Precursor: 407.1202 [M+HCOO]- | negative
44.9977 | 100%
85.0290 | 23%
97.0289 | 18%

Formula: C15H22O10
Precursor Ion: C16H23O12-
Class: Organooxygen compounds / Carbohydrates and carbohydrate conjugates
Np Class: Terpenoids; Monoterpenoids
Smiles: C1=CC2C(O)C3OC3(CO)C2C(OC2OC(CO)C(O)C(O)C2O)O1
Name: Catalpol
Reported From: Rehmannia glutinosa, Argylia radiata, Veronica austriaca, among others
Instrument: Orbitrap ID-X
Collision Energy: NCE 60%
